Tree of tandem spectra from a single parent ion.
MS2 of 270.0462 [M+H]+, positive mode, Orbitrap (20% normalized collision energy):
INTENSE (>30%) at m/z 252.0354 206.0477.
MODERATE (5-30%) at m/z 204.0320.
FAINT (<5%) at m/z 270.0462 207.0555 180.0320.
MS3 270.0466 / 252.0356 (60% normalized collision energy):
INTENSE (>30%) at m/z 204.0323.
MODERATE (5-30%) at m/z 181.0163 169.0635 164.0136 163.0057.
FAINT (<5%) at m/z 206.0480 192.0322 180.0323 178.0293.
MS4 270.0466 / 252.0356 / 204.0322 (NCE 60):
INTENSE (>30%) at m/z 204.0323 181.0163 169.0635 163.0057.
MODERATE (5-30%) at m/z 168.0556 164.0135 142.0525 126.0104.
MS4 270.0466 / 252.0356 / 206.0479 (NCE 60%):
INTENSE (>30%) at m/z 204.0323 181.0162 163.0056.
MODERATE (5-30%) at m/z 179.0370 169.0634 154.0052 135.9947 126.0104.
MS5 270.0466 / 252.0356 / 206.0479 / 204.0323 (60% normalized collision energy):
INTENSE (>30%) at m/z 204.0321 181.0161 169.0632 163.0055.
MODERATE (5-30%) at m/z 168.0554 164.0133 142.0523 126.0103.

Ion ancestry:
C11H13ClN3OS+, minus H2O gives C11H11ClN3S+, minus CH4S gives C10H7ClN3+
C11H13ClN3OS+, minus H2O gives C11H11ClN3S+, minus CH2S gives C10H9ClN3+, minus H2 gives C10H7ClN3+
Formula	C11H12ClN3OS
Smiles	C[S+]([O-])CCNc1ccc2cc(Cl)cnc2n1
